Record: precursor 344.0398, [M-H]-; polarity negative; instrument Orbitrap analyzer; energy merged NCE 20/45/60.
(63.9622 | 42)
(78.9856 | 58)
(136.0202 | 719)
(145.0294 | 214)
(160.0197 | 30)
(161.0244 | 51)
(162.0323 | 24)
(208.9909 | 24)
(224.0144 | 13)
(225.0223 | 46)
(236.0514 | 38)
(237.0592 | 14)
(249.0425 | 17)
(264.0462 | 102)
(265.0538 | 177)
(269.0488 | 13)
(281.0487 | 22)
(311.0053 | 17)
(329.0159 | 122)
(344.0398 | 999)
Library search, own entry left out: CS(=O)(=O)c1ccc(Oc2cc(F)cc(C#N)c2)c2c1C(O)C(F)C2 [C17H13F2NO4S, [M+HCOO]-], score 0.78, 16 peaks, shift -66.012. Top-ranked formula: C17H12FNO4S. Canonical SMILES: CS(=O)(=O)c1ccc(Oc2cc(F)cc(C#N)c2)c2c1C(=O)CC2.
